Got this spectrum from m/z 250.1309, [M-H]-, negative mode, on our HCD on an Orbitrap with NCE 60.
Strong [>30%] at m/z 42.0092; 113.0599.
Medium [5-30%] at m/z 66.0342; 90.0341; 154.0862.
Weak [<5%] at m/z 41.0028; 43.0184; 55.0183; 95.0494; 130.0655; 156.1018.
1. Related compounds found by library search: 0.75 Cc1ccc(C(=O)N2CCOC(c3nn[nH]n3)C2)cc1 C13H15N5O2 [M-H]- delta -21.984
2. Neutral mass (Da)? 251.1382
3. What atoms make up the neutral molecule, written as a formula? C11H17N5O2
4. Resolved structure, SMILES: CC1(C)CC1C(=O)N1CCOC(c2nn[nH]n2)C1
